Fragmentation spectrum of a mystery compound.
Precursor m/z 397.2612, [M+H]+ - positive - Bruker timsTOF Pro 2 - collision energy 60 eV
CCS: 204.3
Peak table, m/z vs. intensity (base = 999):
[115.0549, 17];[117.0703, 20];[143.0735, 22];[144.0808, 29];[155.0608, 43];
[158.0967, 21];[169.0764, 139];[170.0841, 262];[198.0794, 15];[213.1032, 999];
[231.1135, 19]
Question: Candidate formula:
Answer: C23H32N4O2
Question: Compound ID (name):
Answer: 2-{1-[1-(3,5-dimethylphenyl)-5-methyl-1H-pyrazole-3-carbonyl]piperidin-3-yl}oxan-4-amine
Question: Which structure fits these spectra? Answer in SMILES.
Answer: Cc1cc(C)cc(-n2nc(C(=O)N3CCCC(C4CC(N)CCO4)C3)cc2C)c1
